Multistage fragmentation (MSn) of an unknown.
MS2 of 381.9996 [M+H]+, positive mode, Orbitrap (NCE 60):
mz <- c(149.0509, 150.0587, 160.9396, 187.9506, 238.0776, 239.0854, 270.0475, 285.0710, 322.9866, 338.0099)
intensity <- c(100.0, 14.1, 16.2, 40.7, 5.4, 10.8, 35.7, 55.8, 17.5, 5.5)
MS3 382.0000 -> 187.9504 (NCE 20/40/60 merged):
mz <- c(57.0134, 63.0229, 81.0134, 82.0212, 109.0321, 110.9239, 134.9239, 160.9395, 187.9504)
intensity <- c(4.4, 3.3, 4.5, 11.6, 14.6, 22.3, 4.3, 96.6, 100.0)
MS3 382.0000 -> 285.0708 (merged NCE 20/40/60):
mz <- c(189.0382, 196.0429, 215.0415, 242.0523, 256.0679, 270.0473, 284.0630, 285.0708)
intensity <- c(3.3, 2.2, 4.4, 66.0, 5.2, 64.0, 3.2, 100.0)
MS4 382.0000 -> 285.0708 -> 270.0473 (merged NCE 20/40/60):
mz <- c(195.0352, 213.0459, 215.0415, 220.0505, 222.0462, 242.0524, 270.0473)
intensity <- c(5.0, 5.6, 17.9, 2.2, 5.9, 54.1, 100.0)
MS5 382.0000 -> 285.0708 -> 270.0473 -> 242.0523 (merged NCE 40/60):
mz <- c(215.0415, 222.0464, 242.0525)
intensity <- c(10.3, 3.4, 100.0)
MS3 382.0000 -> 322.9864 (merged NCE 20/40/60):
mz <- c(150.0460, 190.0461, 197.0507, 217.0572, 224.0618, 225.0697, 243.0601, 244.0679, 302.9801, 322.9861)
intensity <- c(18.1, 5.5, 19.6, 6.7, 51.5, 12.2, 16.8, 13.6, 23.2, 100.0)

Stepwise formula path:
C15H11BrF2N3O2+ -(C9H7FN2O2)-> C6H4BrFN+
C15H11BrF2N3O2+ -(BrH2O)-> C15H9F2N3O+ -(CH3)-> C14H6F2N3O+ -(CO)-> C13H6F2N3+
1. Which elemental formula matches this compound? C15H10BrF2N3O2
2. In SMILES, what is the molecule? Cn1cnc2c(F)c(Nc3ccc(Br)cc3F)c(C(=O)O)cc21
